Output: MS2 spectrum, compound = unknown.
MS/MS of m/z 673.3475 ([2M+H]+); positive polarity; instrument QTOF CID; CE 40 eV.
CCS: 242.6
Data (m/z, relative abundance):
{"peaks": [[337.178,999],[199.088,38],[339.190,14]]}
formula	C18H20N6O
name	5-ethyl-4-{3-methyl-5H,6H,7H,8H-[1,2,4]triazolo[4,3-a]pyrazine-7-carbonyl}-1-phenyl-1H-pyrazole
smiles	CCc1c(C(=O)N2CCn3c(C)nnc3C2)cnn1-c1ccccc1
